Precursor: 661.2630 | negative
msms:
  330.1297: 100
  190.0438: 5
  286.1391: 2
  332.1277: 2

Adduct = [2M-H]-
Formula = C17H21N3O2S
Groups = carboxylic acid; thiophene; pyrimidine
Smiles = Cc1cc2c(NC3CC4(CCC(C(=O)O)CC4)C3)ncnc2s1
Name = 2-({6-methylthieno[2,3-d]pyrimidin-4-yl}amino)spiro[3.5]nonane-7-carboxylic acid
Instrument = Bruker timsTOF Pro 2
Collision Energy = 20/40/60 eV combined
Ccs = 267.6
